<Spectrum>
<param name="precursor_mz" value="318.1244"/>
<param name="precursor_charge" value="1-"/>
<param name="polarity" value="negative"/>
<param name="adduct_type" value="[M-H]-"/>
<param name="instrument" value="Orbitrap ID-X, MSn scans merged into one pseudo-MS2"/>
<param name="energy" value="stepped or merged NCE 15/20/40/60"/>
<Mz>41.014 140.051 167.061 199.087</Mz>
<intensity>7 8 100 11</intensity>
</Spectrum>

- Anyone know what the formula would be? C19H17N3O2
- Can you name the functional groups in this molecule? methoxy; urea; benzene ring
- Write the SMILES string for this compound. COc1ccc2ccccc2c1C=NNC(=O)Nc1ccccc1
- Which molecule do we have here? 2-methoxy-1-naphthaldehyde N-phenylsemicarbazone
